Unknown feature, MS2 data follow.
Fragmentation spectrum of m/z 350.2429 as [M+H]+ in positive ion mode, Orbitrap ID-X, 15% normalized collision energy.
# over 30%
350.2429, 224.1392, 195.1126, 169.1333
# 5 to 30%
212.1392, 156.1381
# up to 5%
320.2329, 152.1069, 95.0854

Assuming [M+H]+, what neutral mass results? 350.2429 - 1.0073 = 349.2356 Da.
Formula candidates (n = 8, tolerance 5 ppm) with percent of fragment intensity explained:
C14H32ClN7O -0.2 ppm, 96%
C13H32N7O2P +0.3 ppm, 24%
C19H31N3O3 -2.6 ppm, 100%
Highest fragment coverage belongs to C19H31N3O3, which deviates by -2.6 ppm and has RDBE 6.
Product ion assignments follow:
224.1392 C11H18N3O2+, loss of C8H14O
212.1392 C10H18N3O2+, loss of C9H14O
195.1126 C10H15N2O2+, loss of C9H17NO
169.1333 C9H17N2O+, loss of C10H15NO2
156.1381 C9H18NO+, loss of C10H14N2O2
Structural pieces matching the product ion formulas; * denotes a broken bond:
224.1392 *CNC(=O)NC1CCN(C(=O)C2CC2)CC1
212.1392 *NC(=O)NC1CCN(C(=O)C2CC2)CC1
195.1126 *C(=O)NC1CCN(C(=O)C2CC2)CC1
169.1333 *NC1CCN(C(=O)C2CC2)CC1
In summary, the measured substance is O=C(NCC(C)(C)C1=CCOCC1)NC1CCN(C(=O)C2CC2)CC1, of composition C19H31N3O3.
